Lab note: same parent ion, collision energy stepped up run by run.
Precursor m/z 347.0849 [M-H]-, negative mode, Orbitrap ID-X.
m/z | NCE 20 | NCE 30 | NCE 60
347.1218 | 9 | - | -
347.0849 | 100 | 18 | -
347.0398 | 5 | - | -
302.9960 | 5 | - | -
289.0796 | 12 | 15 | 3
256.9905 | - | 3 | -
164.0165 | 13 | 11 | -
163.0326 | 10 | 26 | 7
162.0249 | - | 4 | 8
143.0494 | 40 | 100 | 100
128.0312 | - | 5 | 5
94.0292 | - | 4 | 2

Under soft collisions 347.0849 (C20H15N2O2S-) leads; under hard collisions 143.0494 (C10H7O-) leads.
fragments: 289.0796 C18H13N2S-; 163.0326 C8H7N2S-; 143.0494 C10H7O-
formula: C20H16N2O2S
smiles: Cc1ccc2nc(NC(=O)COc3cccc4ccccc34)sc2c1
